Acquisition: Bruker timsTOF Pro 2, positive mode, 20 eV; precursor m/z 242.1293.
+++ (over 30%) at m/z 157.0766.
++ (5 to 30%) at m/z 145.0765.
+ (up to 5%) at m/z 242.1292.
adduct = [M+H]+
neutral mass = 241.1215
formula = C14H15N3O
precursor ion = C14H16N3O+
fragments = 157.0766 C10H9N2+; 145.0765 C9H9N2+
smiles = O=C(NCc1ccc(-n2cccn2)cc1)C1CC1
name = N-{[4-(1H-pyrazol-1-yl)phenyl]methyl}cyclopropanecarboxamide
